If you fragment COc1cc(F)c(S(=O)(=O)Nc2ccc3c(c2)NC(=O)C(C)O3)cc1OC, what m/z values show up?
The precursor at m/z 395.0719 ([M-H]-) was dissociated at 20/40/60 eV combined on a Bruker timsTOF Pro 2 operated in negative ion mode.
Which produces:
[395.0726, 100]
[339.0464, 21]
[352.0677, 12]
[304.0162, 9]
[141.0364, 7]
[204.9977, 6]
[277.0054, 5]
[197.0355, 5]
[281.0566, 5]
[233.0494, 5]
[288.9931, 5]
[319.0399, 5]
